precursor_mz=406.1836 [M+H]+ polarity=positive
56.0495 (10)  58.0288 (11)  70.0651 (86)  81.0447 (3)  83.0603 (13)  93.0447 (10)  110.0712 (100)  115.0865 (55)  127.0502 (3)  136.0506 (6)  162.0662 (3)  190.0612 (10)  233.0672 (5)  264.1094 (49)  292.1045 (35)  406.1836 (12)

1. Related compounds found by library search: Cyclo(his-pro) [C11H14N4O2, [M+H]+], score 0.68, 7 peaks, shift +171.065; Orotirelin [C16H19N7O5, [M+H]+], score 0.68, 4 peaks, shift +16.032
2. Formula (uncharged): C17H23N7O5
3. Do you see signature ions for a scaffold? 110.0712 = histidine immonium; 70.0651 = pyrrolinium (proline/pyrrolidine immonium)
4. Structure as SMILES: CN1C(=O)CC(C(=O)NC(Cc2cnc[nH]2)C(=O)N2CCCC2C(N)=O)NC1=O
5. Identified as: Taltirelin
6. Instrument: Orbitrap ID-X, MSn scans merged into one pseudo-MS2
7. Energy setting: NCE 20/30/40/60 merged
